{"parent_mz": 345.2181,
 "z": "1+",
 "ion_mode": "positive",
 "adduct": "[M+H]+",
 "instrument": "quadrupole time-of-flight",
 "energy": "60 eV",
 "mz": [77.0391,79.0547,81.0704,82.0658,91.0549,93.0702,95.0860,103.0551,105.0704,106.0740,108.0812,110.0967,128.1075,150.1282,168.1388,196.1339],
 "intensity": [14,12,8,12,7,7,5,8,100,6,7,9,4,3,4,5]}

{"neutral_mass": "344.2100", "precursor_ion": "C20H29N2O3+", "diagnostic_ions": "91.0549 = benzyl/tropylium; 77.0391 = phenyl", "formula": "C20H28N2O3", "rdbe": "8", "groups": "amide; benzene ring; piperidine", "smiles": "Cc1cccc(CC(=O)N2CCC(CC3OCCC3C(N)=O)CC2)c1"}
